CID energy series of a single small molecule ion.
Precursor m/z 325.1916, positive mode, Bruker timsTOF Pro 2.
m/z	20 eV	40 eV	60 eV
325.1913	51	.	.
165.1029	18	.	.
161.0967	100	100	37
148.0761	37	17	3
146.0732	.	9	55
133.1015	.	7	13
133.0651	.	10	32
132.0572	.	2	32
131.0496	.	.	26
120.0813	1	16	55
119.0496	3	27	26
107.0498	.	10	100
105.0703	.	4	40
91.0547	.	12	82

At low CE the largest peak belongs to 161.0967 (C11H13O+); by high CE, 107.0498 (C7H7O+) is largest.
- PRECURSOR_TYPE: [M+H]+
- Label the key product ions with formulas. 165.1029 C9H13N2O+, 161.0967 C11H13O+, 148.0761 C9H10NO+, 146.0732 C10H10O+, 133.1015 C10H13+, 133.0651 C9H9O+, 132.0572 C9H8O+, 131.0496 C9H7O+
- Formula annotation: C20H24N2O2
- Enter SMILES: n1ccccc1CCCC(=O)NC1CC(C)(C)Oc2ccccc21
